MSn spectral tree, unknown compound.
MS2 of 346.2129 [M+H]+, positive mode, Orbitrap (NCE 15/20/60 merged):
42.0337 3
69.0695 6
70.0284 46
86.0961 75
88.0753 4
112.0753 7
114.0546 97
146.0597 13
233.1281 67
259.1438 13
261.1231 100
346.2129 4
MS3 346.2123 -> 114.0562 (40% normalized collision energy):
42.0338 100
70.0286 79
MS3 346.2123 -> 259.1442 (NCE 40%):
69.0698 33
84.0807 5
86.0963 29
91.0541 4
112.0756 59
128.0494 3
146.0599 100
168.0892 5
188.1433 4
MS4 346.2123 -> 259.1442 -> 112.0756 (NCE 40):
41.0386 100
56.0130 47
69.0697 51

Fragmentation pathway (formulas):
C19H28N3O3+ -(C4H9NO)-> C15H19N2O2+ -(C9H9NO)-> C6H10NO+
- Formula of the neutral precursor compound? C19H27N3O3
- Proposed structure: O=C(NC(Cc1ccccc1)C(=O)N1CCCCC1)N1CCOCC1
